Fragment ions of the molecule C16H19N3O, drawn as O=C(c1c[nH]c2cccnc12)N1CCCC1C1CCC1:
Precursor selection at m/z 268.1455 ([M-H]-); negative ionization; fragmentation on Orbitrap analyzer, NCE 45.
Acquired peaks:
117.0453:38[C7H5N2-] 143.0245:3[C8H3N2O-] 144.0323:12[C8H4N2O-] 145.0401:17[C8H5N2O-] 240.1136:100[C14H14N3O-] 268.1447:58[C16H18N3O-]
